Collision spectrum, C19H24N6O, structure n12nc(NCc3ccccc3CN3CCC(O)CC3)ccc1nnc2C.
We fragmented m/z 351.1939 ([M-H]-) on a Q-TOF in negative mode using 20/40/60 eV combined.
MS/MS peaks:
89.015	2
106.040	3
121.051	4
132.046	8
133.052	36
148.063	89
351.194	100
Collision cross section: 190.7
